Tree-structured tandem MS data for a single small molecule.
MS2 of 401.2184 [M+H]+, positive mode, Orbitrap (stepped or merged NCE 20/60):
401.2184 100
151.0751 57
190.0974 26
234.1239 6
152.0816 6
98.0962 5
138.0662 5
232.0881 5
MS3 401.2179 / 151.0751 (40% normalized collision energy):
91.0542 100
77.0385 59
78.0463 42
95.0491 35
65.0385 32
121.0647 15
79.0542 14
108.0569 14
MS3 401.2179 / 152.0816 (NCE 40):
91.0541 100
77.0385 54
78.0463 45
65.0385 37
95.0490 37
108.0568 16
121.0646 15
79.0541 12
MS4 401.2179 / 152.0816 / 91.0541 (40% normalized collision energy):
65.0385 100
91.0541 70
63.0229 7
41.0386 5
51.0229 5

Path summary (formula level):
C21H29N4O4+, minus C12H18N4O2 gives C9H11O2+
C21H29N4O4+, minus C14H19NO3 gives C7H10N3O+, minus H3N3O gives C7H7+
{"formula": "C21H28N4O4", "name": "N-[(3,5-DIMETHOXYPHENYL)METHYL]-2-[1-(2-METHOXYPYRIMIDIN-4-YL)PIPERIDIN-4-YL]ACETAMIDE", "smiles": "COc1cc(CNC(=O)CC2CCN(c3ccnc(OC)n3)CC2)cc(OC)c1"}
